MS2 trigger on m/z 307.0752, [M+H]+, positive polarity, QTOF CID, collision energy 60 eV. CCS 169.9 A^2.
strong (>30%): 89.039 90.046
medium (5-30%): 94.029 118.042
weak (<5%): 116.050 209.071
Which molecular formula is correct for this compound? C14H14N2O4S. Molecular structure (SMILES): CS(=O)(=O)Cc1cccc(C(=O)Nc2ncccc2O)c1.
